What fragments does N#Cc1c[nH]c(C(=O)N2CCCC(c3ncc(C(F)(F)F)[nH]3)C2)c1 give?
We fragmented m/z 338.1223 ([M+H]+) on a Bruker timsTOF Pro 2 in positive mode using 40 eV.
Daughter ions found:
m/z 191.080 100 (C8H10F3N2+), 220.106 55 (C9H13F3N3+), 203.080 29 (C9H10F3N2+), 246.086 21 (C10H11F3N3O+), 119.025 10 (C6H3N2O+), 183.074 10, 149.033 9 (C5H4F3N2+), 171.073 8 (C8H9F2N2+), 163.048 6 (C6H6F3N2+), 229.059 4 (C10H8F3N2O+), 201.064 4 (C9H8F3N2+), 200.100 3.
